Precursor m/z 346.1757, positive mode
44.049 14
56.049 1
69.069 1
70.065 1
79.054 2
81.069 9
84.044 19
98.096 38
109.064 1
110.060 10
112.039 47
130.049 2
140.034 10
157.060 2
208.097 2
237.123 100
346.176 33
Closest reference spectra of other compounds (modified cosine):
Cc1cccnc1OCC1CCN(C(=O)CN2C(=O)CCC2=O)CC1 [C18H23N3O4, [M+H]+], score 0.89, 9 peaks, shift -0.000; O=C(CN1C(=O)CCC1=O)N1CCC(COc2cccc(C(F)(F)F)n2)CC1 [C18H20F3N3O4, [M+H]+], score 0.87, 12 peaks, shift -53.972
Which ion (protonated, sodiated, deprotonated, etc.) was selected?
[M+H]+
Candidate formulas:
C15H27ClF3NO2 (+0.5 ppm), C16H25F2N3OS (-0.6 ppm), C18H23N3O4 (-1.3 ppm), C15H24FN3O5 (-4.6 ppm), C11H20F5N7 (-4.7 ppm); 23 CHNOPSFCl formulas within 5 ppm
From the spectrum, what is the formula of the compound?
C18H23N3O4
Composition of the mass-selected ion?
C18H24N3O4+
Label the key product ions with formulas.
237.123 C12H17N2O3+, 112.039 C5H6NO2+, 98.096 C6H12N+
Moieties:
amide; imide; pyridine; piperidine
Q: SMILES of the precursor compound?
Cc1cc(OCC2CCCN(C(=O)CN3C(=O)CCC3=O)C2)ccn1
MS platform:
Orbitrap ID-X
Collision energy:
NCE 20/30/60 merged
